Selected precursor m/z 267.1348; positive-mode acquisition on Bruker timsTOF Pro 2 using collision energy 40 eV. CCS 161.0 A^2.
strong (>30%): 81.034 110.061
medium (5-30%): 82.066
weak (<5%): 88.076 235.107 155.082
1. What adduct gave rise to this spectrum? [M+H]+
2. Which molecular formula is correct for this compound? C13H18N2O4
3. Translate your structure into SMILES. C1C(=O)N(CCOC)CC1C(=O)NCc1ccco1
